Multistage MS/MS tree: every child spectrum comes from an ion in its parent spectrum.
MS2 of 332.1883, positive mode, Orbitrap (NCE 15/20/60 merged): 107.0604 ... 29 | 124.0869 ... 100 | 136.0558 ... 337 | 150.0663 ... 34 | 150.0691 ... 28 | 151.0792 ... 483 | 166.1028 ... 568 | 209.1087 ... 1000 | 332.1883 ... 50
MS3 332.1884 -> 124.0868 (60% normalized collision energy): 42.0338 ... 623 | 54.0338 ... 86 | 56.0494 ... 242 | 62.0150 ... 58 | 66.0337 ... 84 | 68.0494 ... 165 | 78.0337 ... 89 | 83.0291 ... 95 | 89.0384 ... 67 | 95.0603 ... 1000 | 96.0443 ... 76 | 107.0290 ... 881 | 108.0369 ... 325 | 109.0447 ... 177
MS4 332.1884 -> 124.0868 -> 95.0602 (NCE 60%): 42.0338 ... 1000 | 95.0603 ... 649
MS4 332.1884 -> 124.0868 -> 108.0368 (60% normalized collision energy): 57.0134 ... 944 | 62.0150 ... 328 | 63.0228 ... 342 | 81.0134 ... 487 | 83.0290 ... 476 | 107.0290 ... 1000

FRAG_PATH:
C17H23FN5O+ -(C11H13FN2O)-> C6H10N3+ -(CH3N)-> C5H7N2+
adduct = [M+H]+
formula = C17H22FN5O
smiles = Cc1nccc(CNC(=O)NC(C)c2cc(F)ccc2N(C)C)n1
